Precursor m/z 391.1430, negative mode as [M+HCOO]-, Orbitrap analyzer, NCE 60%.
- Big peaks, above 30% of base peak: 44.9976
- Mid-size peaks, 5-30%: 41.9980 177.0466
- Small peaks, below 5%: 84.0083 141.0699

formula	C19H23ClN2O2
groups	amide; alcohol; benzene ring; aryl chloride
smiles	Cn1cccc1C(O)CNC(=O)C1(c2ccc(Cl)cc2)CCCC1
